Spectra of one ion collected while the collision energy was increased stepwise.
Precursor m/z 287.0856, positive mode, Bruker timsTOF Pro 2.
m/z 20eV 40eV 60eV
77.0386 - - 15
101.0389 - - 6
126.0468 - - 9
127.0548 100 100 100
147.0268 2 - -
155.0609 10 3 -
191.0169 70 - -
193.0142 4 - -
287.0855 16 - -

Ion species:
[M+H]+
Formula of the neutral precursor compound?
C15H14N2O2S
Which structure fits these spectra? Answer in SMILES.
c1(C)cc(C)nn1S(=O)(=O)c1ccc2ccccc2c1
